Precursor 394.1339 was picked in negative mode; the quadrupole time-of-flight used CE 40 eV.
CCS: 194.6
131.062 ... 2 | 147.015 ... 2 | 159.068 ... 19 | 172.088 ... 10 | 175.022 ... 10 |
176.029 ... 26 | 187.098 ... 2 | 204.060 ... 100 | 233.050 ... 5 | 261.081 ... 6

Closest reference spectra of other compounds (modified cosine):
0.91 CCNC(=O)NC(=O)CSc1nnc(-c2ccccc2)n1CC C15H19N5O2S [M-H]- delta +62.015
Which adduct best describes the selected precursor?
[M-H]-
Which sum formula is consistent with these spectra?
C20H21N5O2S
Major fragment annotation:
204.060 C10H10N3S-, 176.029 C8H6N3S-, 172.088 C10H10N3-
Putative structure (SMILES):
CCn1c(SCC(=O)NC(=O)NCc2ccccc2)nnc1-c1ccccc1
